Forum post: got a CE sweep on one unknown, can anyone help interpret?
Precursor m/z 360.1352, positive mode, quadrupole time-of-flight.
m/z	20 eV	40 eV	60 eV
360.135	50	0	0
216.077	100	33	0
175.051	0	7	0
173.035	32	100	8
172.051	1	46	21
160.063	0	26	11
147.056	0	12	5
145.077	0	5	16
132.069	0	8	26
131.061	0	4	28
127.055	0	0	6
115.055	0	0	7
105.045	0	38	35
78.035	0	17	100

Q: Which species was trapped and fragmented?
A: [M+H]+
Q: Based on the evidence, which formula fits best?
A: C21H17N3O3
Q: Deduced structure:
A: O=C(NCCOc1cccc2ccccc12)c1cnc2ccccn2c1=O
